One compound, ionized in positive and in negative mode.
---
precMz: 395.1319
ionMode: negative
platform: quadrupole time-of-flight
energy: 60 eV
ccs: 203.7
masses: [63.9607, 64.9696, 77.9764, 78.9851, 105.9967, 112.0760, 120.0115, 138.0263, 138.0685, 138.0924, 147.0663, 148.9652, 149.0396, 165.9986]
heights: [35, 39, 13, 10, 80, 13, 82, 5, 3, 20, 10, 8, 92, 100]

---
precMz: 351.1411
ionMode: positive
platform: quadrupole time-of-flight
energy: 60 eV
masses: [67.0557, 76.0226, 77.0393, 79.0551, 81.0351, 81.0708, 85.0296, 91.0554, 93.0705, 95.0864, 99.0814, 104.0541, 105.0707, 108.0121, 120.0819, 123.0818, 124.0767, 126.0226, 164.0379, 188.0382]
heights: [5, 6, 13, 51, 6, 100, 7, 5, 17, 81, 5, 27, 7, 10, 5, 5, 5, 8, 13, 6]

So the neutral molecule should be 350.1337 from 395.1319 as [M+HCOO]-; 350.1338 from 351.1411 as [M+H]+.
1. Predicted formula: C14H26N2O4S2
2. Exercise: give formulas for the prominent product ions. from the [M+H]+ precursor, 104.0541 C4H10NS+, 95.0864 C7H11+, 93.0705 C7H9+, 81.0708 C6H9+, 79.0551 C6H7+
3. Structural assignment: CC1CCC(CCC(=O)NCCS(=O)(=O)N2CCSCC2)O1
